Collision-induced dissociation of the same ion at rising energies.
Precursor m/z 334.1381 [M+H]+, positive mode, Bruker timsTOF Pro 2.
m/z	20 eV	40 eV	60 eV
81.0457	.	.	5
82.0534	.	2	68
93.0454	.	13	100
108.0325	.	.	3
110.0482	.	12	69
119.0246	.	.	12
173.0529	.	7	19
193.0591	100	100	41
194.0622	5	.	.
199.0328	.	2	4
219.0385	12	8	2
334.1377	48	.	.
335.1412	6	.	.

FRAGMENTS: 219.0385 C8H6F3N2O2+; 193.0591 C7H8F3N2O+; 82.0534 C4H6N2+
FORMULA: C14H18F3N3O3
SMILES: CC1(NC(=O)Nc2ccnc(OCC(F)(F)F)c2)CCOCC1
NAME: 3-(4-methyloxan-4-yl)-1-[2-(2,2,2-trifluoroethoxy)pyridin-4-yl]urea
